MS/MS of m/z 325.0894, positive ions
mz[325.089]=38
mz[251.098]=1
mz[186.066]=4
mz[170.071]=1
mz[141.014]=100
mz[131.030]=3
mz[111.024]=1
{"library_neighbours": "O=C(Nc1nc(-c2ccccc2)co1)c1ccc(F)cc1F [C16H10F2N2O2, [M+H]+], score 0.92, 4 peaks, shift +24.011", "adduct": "[M+H]+", "candidate_formulas": "C17H10F2N4O (-0.4 ppm), C11H20N2O5S2 (+2.3 ppm), C16H17FO4S (-3.2 ppm); 41 CHNOPSFCl formulas within 5 ppm", "formula": "C17H10F2N4O", "precursor_ion": "C17H11F2N4O+", "name": "5-(2,5-DIFLUOROPHENYL)-3-[3-(1H-PYRAZOL-5-YL)PHENYL]-1,2,4-OXADIAZOLE", "smiles": "Fc1ccc(F)c(-c2nc(-c3cccc(-c4ccn[nH]4)c3)no2)c1", "instrument": "Orbitrap ID-X", "collision_energy": "NCE 20/30/60 merged"}
